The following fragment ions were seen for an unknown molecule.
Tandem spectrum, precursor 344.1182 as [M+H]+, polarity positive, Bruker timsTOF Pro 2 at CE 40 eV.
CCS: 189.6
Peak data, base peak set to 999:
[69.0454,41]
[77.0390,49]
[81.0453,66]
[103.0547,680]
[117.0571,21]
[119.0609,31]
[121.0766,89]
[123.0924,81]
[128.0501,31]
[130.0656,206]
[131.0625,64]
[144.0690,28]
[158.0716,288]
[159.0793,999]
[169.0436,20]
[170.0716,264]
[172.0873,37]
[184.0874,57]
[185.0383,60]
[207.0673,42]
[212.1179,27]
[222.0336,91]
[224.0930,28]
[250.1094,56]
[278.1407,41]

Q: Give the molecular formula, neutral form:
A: C16H17N5O2S
Q: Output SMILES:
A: O=S(=O)(Nc1cc(-c2ccccc2)n[nH]1)c1cnn(C2CCC2)c1
Q: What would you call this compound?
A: 1-cyclobutyl-N-(3-phenyl-1H-pyrazol-5-yl)-1H-pyrazole-4-sulfonamide
